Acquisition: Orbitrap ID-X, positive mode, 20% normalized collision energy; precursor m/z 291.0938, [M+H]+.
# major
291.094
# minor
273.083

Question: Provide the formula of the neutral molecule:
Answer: C15H12F2N2O2
Question: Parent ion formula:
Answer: C15H13F2N2O2+
Question: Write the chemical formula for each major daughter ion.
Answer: 273.083 C15H11F2N2O+
Question: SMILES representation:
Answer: O=C(O)c1nn(-c2ccc(F)cc2F)c2c1C1CCC2C1
